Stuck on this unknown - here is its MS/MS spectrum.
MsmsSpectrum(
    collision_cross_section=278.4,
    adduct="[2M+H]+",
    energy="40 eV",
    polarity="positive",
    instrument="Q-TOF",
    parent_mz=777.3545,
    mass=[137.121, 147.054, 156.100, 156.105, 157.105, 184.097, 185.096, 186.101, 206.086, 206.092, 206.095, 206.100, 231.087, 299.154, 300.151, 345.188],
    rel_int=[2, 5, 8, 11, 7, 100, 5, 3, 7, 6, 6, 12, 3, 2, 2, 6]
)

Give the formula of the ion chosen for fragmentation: C38H49N8O10+. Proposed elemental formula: C19H24N4O5. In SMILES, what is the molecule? Cc1nc(COc2ccc(NC(=O)C(C)NC(=O)C3CCOCC3)cc2)no1.
